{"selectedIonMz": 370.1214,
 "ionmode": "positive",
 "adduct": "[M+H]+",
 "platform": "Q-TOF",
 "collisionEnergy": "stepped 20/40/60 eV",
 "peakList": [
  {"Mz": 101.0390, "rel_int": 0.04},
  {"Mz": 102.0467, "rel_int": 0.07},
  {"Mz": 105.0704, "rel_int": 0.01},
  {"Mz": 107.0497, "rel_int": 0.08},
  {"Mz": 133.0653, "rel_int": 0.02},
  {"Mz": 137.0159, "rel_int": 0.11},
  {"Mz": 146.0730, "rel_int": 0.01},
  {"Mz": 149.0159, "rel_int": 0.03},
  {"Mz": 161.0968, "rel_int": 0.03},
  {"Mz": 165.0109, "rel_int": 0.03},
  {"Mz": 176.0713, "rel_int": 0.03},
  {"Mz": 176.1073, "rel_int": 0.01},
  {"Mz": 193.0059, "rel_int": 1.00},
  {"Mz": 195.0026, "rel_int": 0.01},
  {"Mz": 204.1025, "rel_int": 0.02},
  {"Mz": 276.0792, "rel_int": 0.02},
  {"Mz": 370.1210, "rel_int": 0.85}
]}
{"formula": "C21H20ClNO3", "smiles": "Cc1c(C(=O)N2CCC(c3ccc(O)cc3)CC2)oc2ccc(Cl)cc12"}
